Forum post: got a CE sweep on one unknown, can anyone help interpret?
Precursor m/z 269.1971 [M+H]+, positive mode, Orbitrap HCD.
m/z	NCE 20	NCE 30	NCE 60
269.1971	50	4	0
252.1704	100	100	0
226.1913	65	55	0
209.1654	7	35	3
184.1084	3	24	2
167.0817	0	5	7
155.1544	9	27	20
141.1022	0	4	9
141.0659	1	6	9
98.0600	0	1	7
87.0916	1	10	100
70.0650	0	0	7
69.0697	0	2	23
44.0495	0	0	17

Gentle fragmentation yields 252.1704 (C13H22N3O2+) as the main ion, while stronger fragmentation makes 87.0916 (C4H11N2+) the main ion.
{"fragments": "252.1704 C13H22N3O2+; 226.1913 C12H24N3O+; 209.1654 C12H21N2O+; 184.1084 C8H14N3O2+; 155.1544 C9H19N2+; 87.0916 C4H11N2+; 69.0697 C5H9+; 44.0495 C2H6N+", "formula": "C13H24N4O2", "smiles": "NC(=O)NCCC(=O)N1CCN(C2CCCC2)CC1"}
